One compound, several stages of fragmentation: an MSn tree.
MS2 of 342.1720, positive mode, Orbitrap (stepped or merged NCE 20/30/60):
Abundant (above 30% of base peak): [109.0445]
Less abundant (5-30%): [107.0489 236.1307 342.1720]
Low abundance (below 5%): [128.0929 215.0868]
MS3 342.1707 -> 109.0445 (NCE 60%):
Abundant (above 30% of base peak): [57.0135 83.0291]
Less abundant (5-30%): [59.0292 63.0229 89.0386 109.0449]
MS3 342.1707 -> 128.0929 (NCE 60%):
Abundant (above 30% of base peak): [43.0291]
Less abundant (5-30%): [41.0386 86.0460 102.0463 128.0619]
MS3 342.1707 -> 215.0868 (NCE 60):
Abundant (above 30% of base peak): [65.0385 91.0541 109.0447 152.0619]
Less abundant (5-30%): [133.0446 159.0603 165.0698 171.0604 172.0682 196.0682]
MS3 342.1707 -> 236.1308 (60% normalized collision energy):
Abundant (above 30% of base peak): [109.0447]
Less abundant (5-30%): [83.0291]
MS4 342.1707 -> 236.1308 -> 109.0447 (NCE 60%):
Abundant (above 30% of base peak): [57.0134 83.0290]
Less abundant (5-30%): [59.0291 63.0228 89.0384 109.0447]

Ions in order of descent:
C18H21FN5O+ -(C11H15N5O)-> C7H6F+
C18H21FN5O+ -(C14H11FO)-> C4H10N5+
C18H21FN5O+ -(C4H9N5)-> C14H12FO+
{"adduct": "[M+H]+", "formula": "C18H20FN5O", "smiles": "CCCn1nnnc1NCc1ccccc1OCc1ccc(F)cc1"}
